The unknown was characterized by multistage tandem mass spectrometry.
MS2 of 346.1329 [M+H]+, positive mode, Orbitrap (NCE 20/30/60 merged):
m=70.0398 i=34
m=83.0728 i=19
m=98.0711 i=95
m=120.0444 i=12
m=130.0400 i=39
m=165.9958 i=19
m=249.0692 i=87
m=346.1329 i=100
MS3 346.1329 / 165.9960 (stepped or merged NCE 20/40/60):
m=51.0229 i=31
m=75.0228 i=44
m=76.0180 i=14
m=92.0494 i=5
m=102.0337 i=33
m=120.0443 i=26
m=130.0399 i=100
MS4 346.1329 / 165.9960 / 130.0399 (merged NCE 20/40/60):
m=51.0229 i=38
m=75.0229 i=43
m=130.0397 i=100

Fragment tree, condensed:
C16H20N5O2S+, minus C9H16N4 gives C7H4NO2S+
FORMULA: C16H19N5O2S
SMILES: c1(S(=O)(=O)N2CCCCC2c2nncn2CC)cccc(C#N)c1
